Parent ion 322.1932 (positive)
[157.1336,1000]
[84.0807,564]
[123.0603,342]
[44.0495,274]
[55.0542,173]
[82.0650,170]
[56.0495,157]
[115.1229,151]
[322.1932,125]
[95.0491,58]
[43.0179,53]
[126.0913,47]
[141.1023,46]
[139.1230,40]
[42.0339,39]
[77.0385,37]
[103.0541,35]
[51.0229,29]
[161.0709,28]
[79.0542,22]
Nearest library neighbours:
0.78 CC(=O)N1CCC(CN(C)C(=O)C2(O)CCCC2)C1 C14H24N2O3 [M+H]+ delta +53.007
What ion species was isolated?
[M+H]+
Formula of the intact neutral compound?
C17H24FN3O2
Which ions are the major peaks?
157.1336 C8H17N2O+, 123.0603 C8H8F+, 84.0807 C5H10N+, 55.0542 C4H7+, 44.0495 C2H6N+
SMILES:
CC(=O)N1CCC(CN(C)C(=O)NCc2ccc(F)c(C)c2)C1
MS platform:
Orbitrap ID-X, MSn scans merged into one pseudo-MS2
Energy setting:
stepped or merged NCE 15/20/30/40/60
